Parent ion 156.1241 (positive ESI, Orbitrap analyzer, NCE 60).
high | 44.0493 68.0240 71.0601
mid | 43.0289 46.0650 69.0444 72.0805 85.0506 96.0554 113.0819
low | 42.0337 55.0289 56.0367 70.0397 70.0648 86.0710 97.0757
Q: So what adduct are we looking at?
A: [M+H]+
Q: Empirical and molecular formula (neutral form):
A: C6H13N5
Q: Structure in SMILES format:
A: C1(N)=NC(C)N=C(N(C)C)N1
